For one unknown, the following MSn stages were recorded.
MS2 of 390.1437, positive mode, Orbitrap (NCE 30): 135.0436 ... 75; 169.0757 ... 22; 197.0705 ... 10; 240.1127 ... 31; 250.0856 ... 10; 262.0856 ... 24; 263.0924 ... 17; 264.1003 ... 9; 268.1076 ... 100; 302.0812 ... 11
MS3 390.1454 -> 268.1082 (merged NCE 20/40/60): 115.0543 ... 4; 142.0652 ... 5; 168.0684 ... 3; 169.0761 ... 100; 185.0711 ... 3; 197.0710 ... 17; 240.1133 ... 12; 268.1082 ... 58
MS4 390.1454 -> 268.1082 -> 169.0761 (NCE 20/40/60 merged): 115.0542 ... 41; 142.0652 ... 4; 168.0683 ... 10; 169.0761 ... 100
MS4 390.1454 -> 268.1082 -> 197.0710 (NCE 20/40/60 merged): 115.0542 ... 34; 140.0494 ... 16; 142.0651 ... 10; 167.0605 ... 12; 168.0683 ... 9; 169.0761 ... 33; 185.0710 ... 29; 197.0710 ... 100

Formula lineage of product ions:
C22H20N3O4+ -(C7H6O2)-> C15H14N3O2+ -(C4H5NO2)-> C11H9N2+
C22H20N3O4+ -(C7H6O2)-> C15H14N3O2+ -(C3H5NO)-> C12H9N2O+
Q: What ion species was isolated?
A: [M+H]+
Q: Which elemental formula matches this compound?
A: C22H19N3O4
Q: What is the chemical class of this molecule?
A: Organoheterocyclic compounds > Indoles and derivatives > Pyridoindoles
Q: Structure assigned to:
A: Tadalafil
Q: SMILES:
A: CN1CC(=O)N2C(Cc3c([nH]c4ccccc34)C2c2ccc3c(c2)OCO3)C1=O
